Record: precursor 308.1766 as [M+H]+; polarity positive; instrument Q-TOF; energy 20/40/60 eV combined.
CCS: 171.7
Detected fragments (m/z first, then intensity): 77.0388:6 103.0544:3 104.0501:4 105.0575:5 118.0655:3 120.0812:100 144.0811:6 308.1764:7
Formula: C19H21N3O
Smiles: CN(CC(=O)NCCc1c[nH]c2ccccc12)c1ccccc1
